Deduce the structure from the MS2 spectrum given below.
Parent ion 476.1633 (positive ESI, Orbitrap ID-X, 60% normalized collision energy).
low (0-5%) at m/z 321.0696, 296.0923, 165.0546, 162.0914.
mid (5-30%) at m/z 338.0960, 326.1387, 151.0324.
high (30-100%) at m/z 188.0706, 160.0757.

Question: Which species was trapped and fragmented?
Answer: [M+H]+
Question: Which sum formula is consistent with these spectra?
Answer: C26H25N3O4S
Question: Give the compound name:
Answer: N-(1,3-BENZOTHIAZOL-2-YL)-4-(2,4-DIMETHOXYPHENYL)-2-METHYL-5-OXO-1,4,5,6,7,8-HEXAHYDROQUINOLINE-3-CARBOXAMIDE
Question: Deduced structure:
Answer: COc1ccc(C2C(C(=O)Nc3nc4ccccc4s3)=C(C)NC3=C2C(=O)CCC3)c(OC)c1
